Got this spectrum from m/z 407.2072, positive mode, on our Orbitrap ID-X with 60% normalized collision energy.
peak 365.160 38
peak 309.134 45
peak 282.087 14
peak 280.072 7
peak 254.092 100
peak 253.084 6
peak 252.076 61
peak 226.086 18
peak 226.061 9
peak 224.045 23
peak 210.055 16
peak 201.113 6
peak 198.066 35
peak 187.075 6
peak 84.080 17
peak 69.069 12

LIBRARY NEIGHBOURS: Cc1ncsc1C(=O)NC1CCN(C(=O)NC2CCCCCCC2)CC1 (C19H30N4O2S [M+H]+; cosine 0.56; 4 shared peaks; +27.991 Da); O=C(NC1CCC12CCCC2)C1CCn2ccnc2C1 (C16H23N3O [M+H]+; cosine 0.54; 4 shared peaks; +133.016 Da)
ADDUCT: [M+H]+
NEUTRAL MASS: 406.2005
FORMULA: C23H26N4O3
PRECURSOR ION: C23H27N4O3+
FRAGMENTS: 309.134 C17H17N4O2+, 254.092 C14H12N3O2+, 252.076 C14H10N3O2+
SMILES: CC1CCN(C(=O)c2cc(-c3ccc4c(c3)OCCO4)nc3c2cnn3C(C)C)C1
